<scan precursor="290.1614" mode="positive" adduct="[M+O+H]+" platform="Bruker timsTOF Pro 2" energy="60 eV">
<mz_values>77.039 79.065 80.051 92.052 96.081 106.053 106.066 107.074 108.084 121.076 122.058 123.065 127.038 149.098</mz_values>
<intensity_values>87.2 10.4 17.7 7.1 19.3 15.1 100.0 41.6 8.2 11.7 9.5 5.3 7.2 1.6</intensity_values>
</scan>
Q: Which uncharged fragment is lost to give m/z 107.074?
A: C7H11N4O2
Q: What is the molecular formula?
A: C14H19N5O
Q: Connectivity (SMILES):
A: Cc1cncc(CN2CCC(O)(Cn3ccnn3)C2)c1
Q: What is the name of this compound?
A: 1-[(5-methylpyridin-3-yl)methyl]-3-[(1H-1,2,3-triazol-1-yl)methyl]pyrrolidin-3-ol
